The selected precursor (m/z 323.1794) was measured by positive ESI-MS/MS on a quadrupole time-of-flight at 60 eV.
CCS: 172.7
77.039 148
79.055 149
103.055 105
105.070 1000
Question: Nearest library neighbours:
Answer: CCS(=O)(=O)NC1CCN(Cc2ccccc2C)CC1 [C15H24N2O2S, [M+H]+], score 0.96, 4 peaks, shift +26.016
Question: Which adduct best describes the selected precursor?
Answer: [M+H]+
Question: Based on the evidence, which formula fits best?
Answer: C17H26N2O2S
Question: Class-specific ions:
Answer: 77.039 = phenyl
Question: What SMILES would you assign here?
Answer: Cc1cccc(CN2CCC(N3CCS(=O)(=O)CC3)CC2)c1
Question: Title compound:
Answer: 4-{1-[(3-methylphenyl)methyl]piperidin-4-yl}-1lambda6-thiomorpholine-1,1-dione
